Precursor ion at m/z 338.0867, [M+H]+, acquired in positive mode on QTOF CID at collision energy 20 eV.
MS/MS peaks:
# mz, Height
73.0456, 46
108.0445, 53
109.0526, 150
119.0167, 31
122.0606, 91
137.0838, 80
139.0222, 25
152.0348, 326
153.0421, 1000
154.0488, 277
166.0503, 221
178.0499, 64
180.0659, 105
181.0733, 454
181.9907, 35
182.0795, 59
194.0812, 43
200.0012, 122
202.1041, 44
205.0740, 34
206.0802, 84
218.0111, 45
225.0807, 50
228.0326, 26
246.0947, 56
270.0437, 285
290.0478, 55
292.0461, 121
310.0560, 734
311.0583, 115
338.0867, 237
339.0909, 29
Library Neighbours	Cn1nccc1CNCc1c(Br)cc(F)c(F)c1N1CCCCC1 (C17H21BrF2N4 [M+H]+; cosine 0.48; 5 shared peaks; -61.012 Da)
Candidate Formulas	C10H22Cl2FN3O2S (+0.1 ppm), C13H17F2NO5S (-0.4 ppm), C10H15F4NO7 (+2.8 ppm), C13H21Cl2N3OS (+3.5 ppm), C9H8F5N9 (-8.5 ppm); 83 CHNOPSFCl formulas within 10 ppm
Formula	C13H17F2NO5S
Smiles	N(c1ccc(C(=O)OCC)cc1O)S(=O)(=O)CCC(C)(F)F
Name	ethyl 4-(3,3-difluorobutanesulfonamido)-3-hydroxybenzoate
